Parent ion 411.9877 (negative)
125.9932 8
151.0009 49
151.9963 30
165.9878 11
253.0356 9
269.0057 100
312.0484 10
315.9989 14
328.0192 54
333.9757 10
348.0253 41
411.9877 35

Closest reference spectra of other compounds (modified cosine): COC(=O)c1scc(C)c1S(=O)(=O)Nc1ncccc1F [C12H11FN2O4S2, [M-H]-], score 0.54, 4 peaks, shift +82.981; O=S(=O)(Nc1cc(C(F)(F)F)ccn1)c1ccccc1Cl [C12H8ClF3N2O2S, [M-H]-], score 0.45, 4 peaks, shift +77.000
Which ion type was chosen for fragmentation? [M-H]-
Which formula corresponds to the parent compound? C17H13ClFNO4S2
Putative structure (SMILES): COC(=O)c1sc2cccc(F)c2c1S(=O)(=O)Nc1ccc(C)c(Cl)c1
Which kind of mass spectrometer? Orbitrap ID-X
Collision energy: NCE 20/30/60 merged
